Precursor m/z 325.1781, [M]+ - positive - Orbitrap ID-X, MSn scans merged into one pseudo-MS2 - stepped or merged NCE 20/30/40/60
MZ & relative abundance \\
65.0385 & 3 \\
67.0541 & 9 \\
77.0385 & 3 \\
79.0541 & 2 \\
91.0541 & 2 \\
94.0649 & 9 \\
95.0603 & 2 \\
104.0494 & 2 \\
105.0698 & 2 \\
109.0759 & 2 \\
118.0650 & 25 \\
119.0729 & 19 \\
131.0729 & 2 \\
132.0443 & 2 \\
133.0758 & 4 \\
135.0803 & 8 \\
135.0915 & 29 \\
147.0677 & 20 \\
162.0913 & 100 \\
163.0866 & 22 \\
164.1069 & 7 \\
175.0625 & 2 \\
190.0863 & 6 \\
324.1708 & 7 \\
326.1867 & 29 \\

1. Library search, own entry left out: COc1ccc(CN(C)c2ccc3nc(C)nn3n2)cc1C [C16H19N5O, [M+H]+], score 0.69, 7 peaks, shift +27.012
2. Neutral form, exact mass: 325.1790
3. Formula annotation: C19H23N3O2
4. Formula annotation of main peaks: 162.0913 C10H12NO+, 135.0915 C8H11N2+, 118.0650 C8H8N+
5. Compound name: (6-methoxy-3,4-dihydroisoquinolin-2(1H)-yl)(2-methyl-4,5,6,7-tetrahydro-1H-benzo[d]imidazol-5-yl)methanone
6. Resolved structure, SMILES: COc1ccc2c(c1)CCN(C(=O)C1CCc3nc(C)[nH]c3C1)C2
